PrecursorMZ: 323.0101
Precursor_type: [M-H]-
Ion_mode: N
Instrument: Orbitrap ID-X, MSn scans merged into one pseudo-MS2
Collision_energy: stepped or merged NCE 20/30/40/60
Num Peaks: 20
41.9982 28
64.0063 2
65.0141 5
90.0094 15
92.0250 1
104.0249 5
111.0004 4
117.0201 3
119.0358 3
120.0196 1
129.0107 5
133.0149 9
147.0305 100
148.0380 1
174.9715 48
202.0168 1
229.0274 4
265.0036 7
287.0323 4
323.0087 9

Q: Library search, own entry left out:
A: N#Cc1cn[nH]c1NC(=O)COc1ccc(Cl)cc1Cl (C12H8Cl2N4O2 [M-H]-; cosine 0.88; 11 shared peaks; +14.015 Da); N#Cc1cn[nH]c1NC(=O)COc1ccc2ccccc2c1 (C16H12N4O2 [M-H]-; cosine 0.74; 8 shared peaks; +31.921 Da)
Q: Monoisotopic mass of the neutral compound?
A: 324.0181
Q: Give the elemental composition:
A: C13H10Cl2N4O2
Q: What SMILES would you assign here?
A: Cc1cc(Cl)cc(Cl)c1OCC(=O)Nc1[nH]ncc1C#N
